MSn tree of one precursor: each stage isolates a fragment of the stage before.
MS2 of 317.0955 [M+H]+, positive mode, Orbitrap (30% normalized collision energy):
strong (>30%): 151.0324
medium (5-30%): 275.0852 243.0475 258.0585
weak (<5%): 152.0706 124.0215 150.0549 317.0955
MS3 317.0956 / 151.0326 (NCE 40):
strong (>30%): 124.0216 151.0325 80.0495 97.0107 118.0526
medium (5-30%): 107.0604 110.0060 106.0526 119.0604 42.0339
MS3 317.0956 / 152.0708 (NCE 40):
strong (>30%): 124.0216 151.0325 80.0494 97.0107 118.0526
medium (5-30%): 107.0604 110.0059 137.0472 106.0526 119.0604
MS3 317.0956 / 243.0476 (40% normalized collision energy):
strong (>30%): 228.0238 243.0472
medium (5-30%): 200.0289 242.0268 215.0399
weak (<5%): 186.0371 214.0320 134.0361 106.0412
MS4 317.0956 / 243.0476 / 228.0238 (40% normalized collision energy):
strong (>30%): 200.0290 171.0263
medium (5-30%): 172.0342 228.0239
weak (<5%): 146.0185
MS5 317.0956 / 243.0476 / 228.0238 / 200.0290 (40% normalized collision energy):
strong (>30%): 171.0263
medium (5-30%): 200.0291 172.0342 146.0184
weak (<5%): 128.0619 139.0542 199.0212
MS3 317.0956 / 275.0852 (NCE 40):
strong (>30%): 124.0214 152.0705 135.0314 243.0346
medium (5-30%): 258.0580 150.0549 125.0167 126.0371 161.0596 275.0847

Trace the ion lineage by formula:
C16H17N2O3S+, minus C9H10O3 gives C7H7N2S+
C16H17N2O3S+, minus C8H7NOS gives C8H10NO2+
C16H17N2O3S+, minus C2H6N2O gives C14H11O2S+, minus CH3 gives C13H8O2S+, minus CO gives C12H8OS+
C16H17N2O3S+, minus C2H2O gives C14H15N2O2S+
Predicted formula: C16H16N2O3S. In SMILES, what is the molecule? COc1ccc(C2CC(c3ccsc3)=NN2C(C)=O)cc1O.
